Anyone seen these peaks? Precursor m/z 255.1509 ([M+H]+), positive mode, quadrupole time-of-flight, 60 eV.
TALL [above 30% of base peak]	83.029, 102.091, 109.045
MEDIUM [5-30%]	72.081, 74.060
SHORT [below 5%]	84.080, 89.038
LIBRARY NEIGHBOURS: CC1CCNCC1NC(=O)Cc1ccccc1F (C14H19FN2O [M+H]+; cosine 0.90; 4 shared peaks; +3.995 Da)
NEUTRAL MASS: 254.1431
CANDIDATE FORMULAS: C13H19FN2O2 (+2.2 ppm), C10H20F2N2O3 (-2.3 ppm), C8H22N4O3S (+9.3 ppm); 12 CHNOPSFCl formulas within 10 ppm
FORMULA: C13H19FN2O2
DIAGNOSTIC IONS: 109.045 = fluorobenzyl
GROUPS: amide; alcohol; tertiary amine; benzene ring; aryl fluoride
SMILES: CCN(CCO)CC(=O)NCc1ccc(F)cc1
